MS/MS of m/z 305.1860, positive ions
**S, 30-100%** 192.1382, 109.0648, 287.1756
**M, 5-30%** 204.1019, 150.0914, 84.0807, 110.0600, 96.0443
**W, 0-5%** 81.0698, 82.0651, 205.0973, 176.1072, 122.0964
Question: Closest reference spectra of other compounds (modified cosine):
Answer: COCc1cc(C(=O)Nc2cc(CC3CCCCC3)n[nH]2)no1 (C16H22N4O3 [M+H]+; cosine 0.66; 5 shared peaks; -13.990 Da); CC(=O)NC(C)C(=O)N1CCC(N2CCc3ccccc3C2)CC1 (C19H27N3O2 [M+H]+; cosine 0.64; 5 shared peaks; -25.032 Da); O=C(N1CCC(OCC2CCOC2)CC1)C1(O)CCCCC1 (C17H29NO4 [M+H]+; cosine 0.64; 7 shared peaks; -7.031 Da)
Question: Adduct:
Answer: [M+H]+
Question: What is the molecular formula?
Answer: C17H24N2O3
Question: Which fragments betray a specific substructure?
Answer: 84.0807 = tetrahydropyridinium (piperidine type)
Question: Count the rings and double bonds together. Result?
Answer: 7
Question: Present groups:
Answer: amide, alcohol, pyridine, piperidine
Question: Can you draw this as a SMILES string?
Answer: CC(O)(CC(=O)N1CCC(Oc2ccccn2)CC1)C1CC1
Question: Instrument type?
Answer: Orbitrap ID-X
Question: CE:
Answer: 20% (normalized)
